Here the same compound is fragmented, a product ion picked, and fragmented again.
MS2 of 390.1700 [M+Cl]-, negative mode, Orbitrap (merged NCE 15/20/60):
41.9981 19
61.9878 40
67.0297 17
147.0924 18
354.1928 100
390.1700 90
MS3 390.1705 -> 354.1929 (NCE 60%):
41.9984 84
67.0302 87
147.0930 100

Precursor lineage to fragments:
C19H25ClN5O2- -(ClH)-> C19H24N5O2-
Which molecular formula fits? C19H25N5O2. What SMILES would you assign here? Cc1nc(C2CC2)nc(C)c1C(=O)NC1CC(Cn2cccn2)CC1O.
